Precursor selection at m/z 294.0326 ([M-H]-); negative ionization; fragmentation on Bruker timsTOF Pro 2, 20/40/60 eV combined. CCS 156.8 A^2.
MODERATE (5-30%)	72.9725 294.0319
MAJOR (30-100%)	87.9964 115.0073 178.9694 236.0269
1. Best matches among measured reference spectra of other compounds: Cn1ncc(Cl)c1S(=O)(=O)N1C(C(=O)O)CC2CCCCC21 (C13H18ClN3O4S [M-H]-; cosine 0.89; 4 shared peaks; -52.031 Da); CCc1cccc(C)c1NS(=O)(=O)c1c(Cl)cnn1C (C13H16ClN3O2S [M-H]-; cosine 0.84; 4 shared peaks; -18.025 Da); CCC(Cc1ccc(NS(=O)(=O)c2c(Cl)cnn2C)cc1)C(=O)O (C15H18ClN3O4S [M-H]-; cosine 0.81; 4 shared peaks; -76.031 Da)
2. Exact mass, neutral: 295.0394
3. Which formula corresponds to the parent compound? C9H14ClN3O4S
4. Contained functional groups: carboxylic acid; sulfonamide; pyrazole; aryl chloride
5. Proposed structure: Clc1cnn(C)c1S(=O)(=O)N(CC(=O)O)C(C)C
